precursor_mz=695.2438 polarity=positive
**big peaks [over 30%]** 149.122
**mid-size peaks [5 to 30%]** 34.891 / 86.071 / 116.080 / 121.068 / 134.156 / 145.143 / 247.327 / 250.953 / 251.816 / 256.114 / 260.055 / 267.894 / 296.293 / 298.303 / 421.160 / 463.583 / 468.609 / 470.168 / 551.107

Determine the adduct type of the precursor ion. [2M+H]+. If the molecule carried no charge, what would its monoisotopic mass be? 347.1191. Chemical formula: C18H21NO4S. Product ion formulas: 256.114 C16H18NS+. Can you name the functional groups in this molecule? carboxylic acid; aniline nitrogen; sulfonamide; benzene ring. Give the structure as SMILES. CC(C)c1ccc(N(C)S(=O)(=O)c2cccc(CC(=O)O)c2)cc1. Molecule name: 2-(3-{methyl[4-(propan-2-yl)phenyl]sulfamoyl}phenyl)acetic acid. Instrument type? Bruker timsTOF Pro 2. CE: stepped 20/40/60 eV. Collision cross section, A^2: 235.7.
